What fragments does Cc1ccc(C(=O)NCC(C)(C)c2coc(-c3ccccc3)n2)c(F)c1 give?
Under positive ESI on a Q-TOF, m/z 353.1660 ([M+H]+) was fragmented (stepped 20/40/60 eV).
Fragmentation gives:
ion at 105.0338, 29 "C7H5O+"
ion at 109.0452, 22 "C7H6F+"
ion at 137.0404, 100 "C8H6FO+"
ion at 188.1079, 20
ion at 200.1078, 13
ion at 353.1668, 58 "C21H22FN2O2+"
Collision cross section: 183.7
